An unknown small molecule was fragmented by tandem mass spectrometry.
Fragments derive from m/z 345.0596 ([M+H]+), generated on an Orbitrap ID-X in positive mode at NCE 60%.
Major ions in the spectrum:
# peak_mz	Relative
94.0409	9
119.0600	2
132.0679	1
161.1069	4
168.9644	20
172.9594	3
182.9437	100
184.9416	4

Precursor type [M+H]+; M(neutral) = 345.0596 - 1.0073 = 344.0523 Da.
The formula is C17H17BrN2O (-0.3 ppm, RDBE 10).
Here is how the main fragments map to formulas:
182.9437 C7H4BrO+, loss of C10H14N2
161.1069 C10H13N2+, loss of C7H5BrO
Output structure O=C(Nc1ccccc1N1CCCC1)c1ccccc1Br, formula C17H17BrN2O.
